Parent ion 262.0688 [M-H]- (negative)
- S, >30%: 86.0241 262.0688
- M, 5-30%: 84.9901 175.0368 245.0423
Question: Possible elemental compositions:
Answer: C7H11F2N7S (-1.5 ppm), C11H12F3NO3 (-3.2 ppm), C6H15F2N3O4S (+3.6 ppm); 13 CHNOPSFCl formulas within 5 ppm
Question: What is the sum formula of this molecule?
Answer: C11H12F3NO3
Question: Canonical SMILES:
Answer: CC(N)(Cc1ccc(OC(F)(F)F)cc1)C(=O)O
Question: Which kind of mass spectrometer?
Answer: Orbitrap ID-X
Question: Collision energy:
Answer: NCE 20%
